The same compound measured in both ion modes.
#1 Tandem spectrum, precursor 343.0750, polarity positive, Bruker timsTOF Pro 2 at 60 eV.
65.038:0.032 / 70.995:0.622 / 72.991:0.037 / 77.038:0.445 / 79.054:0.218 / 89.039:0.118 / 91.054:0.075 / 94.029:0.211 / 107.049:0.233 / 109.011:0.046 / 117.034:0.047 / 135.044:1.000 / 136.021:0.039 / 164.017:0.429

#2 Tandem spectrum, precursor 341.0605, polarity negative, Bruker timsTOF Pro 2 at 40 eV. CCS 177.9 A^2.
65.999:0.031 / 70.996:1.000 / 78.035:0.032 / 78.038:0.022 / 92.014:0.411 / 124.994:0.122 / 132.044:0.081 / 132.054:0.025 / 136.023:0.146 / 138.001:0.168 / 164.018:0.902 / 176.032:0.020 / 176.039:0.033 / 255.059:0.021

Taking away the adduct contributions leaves 342.0677 from 343.0750 as [M+H]+; 342.0678 from 341.0605 as [M-H]-.
Formula: C17H14N2O4S
Fragments: from the [M+H]+ precursor, 164.017 C8H6NOS+, 135.044 C8H7O2+, 107.049 C7H7O+, 79.054 C6H7+, 77.038 C6H5+
Smiles: C(NC(=O)Cc1csc(-c2ccoc2)n1)c1cccc(C(=O)O)c1
